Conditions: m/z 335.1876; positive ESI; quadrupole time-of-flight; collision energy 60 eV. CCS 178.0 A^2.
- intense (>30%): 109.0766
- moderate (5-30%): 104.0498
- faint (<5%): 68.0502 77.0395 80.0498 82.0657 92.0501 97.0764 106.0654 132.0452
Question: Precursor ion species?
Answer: [M+H]+
Question: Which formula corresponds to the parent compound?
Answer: C20H22N4O
Question: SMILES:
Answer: Cc1nn(C)cc1CNc1cccc(C(=O)N(C)c2ccccc2)c1
